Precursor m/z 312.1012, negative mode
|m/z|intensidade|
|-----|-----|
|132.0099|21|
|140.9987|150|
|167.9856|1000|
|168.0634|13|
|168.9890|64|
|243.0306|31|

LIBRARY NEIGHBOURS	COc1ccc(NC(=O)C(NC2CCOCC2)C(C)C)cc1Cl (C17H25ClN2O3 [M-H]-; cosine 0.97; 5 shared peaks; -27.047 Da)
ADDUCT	[M-H]-
FORMULA	C15H20ClNO4
FRAGMENTS	243.0306 C10H10ClNO4-, 167.9856 C7H3ClNO2-
GROUPS	amide, alcohol, benzene ring, aryl chloride
SMILES	C1(Oc2ccc(NC(=O)COCCO)cc2Cl)CCCC1
INSTRUMENT	Bruker timsTOF Pro 2
COLLISION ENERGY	40 eV
CCS	178.5
